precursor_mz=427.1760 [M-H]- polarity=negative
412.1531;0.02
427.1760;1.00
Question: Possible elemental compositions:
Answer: C22H30F2O4S (0.0 ppm), C20H32F4OS2 (+0.5 ppm), C24H28O7 (-0.5 ppm), C19H37ClO4S2 (+2.6 ppm), C17H30F6O3S (+3.0 ppm); 76 CHNOPSFCl formulas within 5 ppm
Question: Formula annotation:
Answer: C24H28O7
Question: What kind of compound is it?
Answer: Benzopyrans
Question: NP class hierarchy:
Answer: Shikimates and Phenylpropanoids; Xanthones
Question: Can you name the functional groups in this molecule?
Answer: phenol, alcohol, methoxy, benzene ring, prenyl
Question: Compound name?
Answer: Cratoxylone
Question: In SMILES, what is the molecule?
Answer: COc1c(O)cc2oc3cc(O)c(CCC(C)(C)O)c(O)c3c(=O)c2c1CC=C(C)C
Question: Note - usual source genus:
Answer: Garcinia
Question: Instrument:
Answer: Orbitrap ID-X
Question: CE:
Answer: 20% (normalized)
